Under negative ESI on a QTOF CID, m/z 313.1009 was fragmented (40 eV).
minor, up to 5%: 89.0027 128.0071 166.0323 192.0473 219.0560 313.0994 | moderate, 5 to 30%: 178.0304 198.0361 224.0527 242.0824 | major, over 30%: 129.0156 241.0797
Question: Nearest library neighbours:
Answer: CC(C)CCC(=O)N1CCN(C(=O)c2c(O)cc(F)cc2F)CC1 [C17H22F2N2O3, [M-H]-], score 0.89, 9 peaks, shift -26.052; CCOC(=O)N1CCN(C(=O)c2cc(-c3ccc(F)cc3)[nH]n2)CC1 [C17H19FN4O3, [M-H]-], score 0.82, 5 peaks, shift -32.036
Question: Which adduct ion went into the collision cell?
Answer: [M-H]-
Question: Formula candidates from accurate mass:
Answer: C14H22ClF3S (-0.3 ppm), C16H20ClFO3 (-1.0 ppm), C14H16F2N2O4 (+1.2 ppm), C9H16F6N2O3 (+5.3 ppm); 52 CHNOPSFCl formulas within 10 ppm
Question: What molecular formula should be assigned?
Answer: C14H16F2N2O4
Question: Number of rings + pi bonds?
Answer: 7
Question: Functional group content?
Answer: amide; phenol; carbamate; benzene ring; piperazine; aryl fluoride
Question: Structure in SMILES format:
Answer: CCOC(=O)N1CCN(C(=O)c2c(O)cc(F)cc2F)CC1
